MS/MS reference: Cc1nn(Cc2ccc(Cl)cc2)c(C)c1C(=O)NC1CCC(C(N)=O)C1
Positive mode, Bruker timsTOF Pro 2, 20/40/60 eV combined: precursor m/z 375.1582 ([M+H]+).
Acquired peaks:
- major [above 30% of base peak]: 125.016 247.064
- moderate [5-30%]: 89.039 221.084 375.158
- minor [below 5%]: 99.000 123.055 138.056 155.082
